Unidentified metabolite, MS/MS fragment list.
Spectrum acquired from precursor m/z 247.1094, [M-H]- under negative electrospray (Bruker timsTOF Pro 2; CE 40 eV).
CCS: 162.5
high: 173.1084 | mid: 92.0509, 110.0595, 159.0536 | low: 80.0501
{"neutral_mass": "248.1161", "fragments": "173.1084 C11H13N2-, 110.0595 C6H8NO-, 92.0509 C6H6N-", "formula": "C13H16N2O3", "groups": "carboxylic acid, amide, pyridine, piperidine", "smiles": "Cc1cccc(C(=O)N2CCCCC2C(=O)O)n1", "name": "1-(6-methylpyridine-2-carbonyl)piperidine-2-carboxylic acid"}
